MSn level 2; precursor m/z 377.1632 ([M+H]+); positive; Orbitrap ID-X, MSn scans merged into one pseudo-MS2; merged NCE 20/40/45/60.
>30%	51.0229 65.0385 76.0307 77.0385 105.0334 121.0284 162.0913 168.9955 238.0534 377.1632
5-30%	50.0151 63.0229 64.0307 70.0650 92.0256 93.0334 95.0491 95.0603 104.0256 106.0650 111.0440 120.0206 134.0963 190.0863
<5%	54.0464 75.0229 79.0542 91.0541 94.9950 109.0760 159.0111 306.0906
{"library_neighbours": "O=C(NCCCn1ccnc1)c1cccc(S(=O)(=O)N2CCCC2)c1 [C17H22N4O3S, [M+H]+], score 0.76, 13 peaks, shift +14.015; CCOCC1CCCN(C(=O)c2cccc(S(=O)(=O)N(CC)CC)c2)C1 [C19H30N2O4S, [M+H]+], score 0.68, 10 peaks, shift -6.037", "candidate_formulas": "C13H31Cl2N4O2P (-0.7 ppm), C18H24N4O3S (-2.6 ppm), C11H29N4O6PS (+3.7 ppm), C26H20N2O (-4.4 ppm); 49 CHNOPSFCl formulas within 5 ppm", "formula": "C18H24N4O3S", "smiles": "Cn1cc(CCCNC(=O)c2cccc(S(=O)(=O)N3CCCC3)c2)cn1"}
